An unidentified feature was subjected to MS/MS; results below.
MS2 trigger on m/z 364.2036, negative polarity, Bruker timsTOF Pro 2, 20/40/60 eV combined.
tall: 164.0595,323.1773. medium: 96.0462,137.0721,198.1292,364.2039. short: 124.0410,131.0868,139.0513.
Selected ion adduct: [M-H]-. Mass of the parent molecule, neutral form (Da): 365.2103. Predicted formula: C22H27N3O2. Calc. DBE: 11. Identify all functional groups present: urea, benzene ring, pyrrolidine. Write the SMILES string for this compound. Cc1noc(C2CC2)c1NC(=O)N1CCCC1C1CCCc2ccccc21.
